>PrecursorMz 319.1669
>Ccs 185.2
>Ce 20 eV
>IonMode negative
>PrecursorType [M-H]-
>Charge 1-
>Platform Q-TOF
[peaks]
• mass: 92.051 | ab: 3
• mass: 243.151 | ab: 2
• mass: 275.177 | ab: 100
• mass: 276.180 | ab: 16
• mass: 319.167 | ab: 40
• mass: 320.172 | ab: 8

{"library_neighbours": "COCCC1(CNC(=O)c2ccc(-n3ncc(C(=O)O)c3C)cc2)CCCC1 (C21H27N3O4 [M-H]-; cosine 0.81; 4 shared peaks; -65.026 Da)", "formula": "C17H24N2O4", "groups": "carboxylic acid, amide, methoxy, pyridine, pyrrolidine", "name": "5-[2-(methoxymethyl)-2-propylpyrrolidine-1-carbonyl]-6-methylpyridine-3-carboxylic acid", "smiles": "OC(=O)c1cnc(C)c(C(=O)N2CCCC2(CCC)COC)c1"}
